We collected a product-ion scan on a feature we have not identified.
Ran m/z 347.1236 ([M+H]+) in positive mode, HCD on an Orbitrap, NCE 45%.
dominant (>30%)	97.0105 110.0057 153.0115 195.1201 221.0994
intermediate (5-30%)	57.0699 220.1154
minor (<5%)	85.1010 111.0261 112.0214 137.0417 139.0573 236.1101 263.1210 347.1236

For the [M+H]+ case the neutral comes to 347.1236 - 1.0073 = 346.1163 Da.
Of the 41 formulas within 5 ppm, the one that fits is C18H22N2OS2 (-3.0 ppm, RDBE 9).
Fragment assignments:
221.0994 C13H17OS+, loss of C5H6N2S
220.1154 C13H18NS+, loss of C5H5NOS
195.1201 C12H19S+, loss of C6H4N2OS
153.0115 C6H5N2OS+, loss of C12H18S
111.0261 C6H7S+, loss of C12H16N2OS
110.0057 C5H4NS+, loss of C13H19NOS
97.0105 C5H5S+, loss of C13H18N2OS
57.0699 C4H9+, loss of C14H14N2OS2; butyl cation
Candidate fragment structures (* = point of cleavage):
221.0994 *C(=O)c1csc2c1CCC(C(C)(C)C)C2
195.1201 *c1csc2c1CCC(C(C)(C)C)C2
153.0115 *C(=O)NN=Cc1cccs1
110.0057 *N=Cc1cccs1
Correct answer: CC(C)(C)C1CCc2c(C(=O)NN=Cc3cccs3)csc2C1 with formula C18H22N2OS2
